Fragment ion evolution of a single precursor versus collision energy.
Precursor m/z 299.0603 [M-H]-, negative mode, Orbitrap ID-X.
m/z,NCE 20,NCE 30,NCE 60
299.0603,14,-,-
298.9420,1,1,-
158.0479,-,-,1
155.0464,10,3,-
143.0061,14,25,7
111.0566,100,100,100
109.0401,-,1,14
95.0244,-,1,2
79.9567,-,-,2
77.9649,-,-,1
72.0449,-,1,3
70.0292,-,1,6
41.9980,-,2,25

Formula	C13H14ClFN2O3
Smiles	O=C(O)CC1C(=O)NCCN1Cc1ccc(F)cc1Cl
